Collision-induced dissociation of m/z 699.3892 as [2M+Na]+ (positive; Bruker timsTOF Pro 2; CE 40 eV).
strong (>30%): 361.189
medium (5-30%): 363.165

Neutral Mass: 338.1994
Formula: C21H26N2O2
